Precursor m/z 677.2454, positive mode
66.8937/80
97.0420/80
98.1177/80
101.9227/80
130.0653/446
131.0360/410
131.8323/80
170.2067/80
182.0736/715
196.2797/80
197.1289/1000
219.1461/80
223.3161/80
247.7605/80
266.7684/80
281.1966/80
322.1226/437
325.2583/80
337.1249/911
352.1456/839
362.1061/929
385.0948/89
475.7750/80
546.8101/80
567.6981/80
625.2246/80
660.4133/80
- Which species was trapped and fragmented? [2M+H]+
- MONOISOTOPIC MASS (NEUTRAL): 338.1186
- Write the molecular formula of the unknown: C20H19ClN2O
- Main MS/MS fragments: 182.0736 C10H13ClN+, 130.0653 C9H8N+
- Anything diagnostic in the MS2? 130.0653 = indolylmethyl (quinolinium)
- What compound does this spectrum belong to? N-{[1-(3-chlorophenyl)cyclopropyl]methyl}-2-(1H-indol-3-yl)acetamide
- Report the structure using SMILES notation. O=C(Cc1c[nH]c2ccccc12)NCC1(c2cccc(Cl)c2)CC1
- MS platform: Bruker timsTOF Pro 2
- CE: 60 eV
- CCS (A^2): 249.4
